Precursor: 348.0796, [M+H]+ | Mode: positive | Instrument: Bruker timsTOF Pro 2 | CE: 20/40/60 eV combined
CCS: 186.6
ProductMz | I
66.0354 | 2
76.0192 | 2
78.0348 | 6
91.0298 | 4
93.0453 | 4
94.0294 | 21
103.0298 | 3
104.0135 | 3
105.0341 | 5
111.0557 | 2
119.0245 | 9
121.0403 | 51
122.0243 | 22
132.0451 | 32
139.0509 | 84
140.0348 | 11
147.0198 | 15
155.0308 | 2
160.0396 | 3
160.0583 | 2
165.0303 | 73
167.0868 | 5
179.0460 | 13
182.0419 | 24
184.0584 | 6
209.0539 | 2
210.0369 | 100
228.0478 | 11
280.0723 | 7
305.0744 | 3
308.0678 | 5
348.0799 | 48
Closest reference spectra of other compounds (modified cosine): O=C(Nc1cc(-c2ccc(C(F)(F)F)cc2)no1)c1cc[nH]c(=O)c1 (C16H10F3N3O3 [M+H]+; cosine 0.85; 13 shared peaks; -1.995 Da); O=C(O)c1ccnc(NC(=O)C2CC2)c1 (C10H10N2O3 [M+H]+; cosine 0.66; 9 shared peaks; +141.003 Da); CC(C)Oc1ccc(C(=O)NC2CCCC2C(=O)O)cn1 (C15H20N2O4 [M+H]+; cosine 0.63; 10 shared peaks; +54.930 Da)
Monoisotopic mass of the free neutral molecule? 347.0718
What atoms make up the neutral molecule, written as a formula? C16H11F2N3O4
Anyone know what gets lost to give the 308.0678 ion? F2H2
Functional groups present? amide, benzene ring, pyridine
Translate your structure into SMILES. O=C(Nc1cc(-c2ccc(OC(F)F)cc2)no1)c1cc[nH]c(=O)c1
